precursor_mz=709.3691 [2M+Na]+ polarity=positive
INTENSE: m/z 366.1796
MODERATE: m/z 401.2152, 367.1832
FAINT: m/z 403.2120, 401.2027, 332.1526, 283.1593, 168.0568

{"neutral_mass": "343.1896", "formula": "C19H25N3O3", "smiles": "COc1ccccc1-n1ncc(C(=O)NC(CO)C2CCCC2)c1C", "instrument": "Bruker timsTOF Pro 2", "collision_energy": "60 eV", "ccs": "276.9"}
